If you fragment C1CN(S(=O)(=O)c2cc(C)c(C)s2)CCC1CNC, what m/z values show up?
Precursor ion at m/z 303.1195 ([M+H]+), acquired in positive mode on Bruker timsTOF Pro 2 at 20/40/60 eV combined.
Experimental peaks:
• 65.039 / 2
• 67.055 / 14
• 84.081 / 3
• 98.097 / 3
• 99.027 / 22
• 111.027 / 17
• 127.022 / 43
• 174.989 / 45
• 176.984 / 5
• 272.078 / 100
• 303.120 / 19
Ion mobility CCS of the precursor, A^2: 169.5
